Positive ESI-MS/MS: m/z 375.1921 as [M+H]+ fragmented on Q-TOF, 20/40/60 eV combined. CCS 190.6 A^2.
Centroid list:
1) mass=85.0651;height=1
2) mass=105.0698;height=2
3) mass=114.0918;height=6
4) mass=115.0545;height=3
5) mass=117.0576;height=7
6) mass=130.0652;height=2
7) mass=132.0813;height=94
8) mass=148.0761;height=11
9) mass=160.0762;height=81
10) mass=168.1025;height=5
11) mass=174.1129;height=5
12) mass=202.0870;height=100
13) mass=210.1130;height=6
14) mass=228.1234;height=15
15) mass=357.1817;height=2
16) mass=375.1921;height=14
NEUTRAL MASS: 374.1842
FRAGMENTS: 228.1234 C11H18NO4+; 210.1130 C11H16NO3+; 202.0870 C12H12NO2+; 160.0762 C10H10NO+; 148.0761 C9H10NO+; 132.0813 C9H10N+; 117.0576 C8H7N+; 114.0918 C6H12NO+
FORMULA: C20H26N2O5
RDBE: 9
SMILES: O=C(O)CCN(CC1CCCO1)C(=O)CCN1C(=O)CCc2ccccc21
